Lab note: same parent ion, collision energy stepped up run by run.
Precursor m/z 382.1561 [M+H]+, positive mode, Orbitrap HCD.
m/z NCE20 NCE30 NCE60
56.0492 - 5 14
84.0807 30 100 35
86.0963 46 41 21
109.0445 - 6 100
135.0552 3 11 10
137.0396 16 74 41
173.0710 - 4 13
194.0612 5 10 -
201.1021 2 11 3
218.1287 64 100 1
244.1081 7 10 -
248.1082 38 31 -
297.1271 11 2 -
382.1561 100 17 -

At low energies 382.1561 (C21H21FN3O3+) dominates the spectrum; 109.0445 (C7H6F+) does so at high energies.
Major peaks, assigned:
248.1082 C14H15FNO2+, 244.1081 C13H14N3O2+, 218.1287 C12H16N3O+, 201.1021 C12H13N2O+, 173.0710 C10H9N2O+, 137.0396 C8H6FO+, 135.0552 C7H7N2O+, 109.0445 C7H6F+
Chemical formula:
C21H20FN3O3
Annotated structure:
C(=O)(C1Cc2cc(F)ccc2O1)N1CCC(n2c(=O)[nH]c3ccccc32)CC1
